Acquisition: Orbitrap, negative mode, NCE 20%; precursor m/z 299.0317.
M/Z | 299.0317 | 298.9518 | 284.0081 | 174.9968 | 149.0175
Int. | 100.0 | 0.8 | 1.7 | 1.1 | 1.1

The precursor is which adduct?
[M-H]-
What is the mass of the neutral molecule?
300.0391
Which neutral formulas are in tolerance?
C15H12N2OS2 (-0.4 ppm), C8H13ClF4O5 (+0.7 ppm), C8H14Cl2N4O4 (-0.8 ppm), C10H5ClN10 (+0.9 ppm), C11H9FN2O7 (-1.3 ppm); 32 CHNOPSFCl formulas within 5 ppm
Give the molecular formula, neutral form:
C15H12N2OS2
Elucidated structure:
CSc1cccc(C(=O)Nc2ccc3scnc3c2)c1
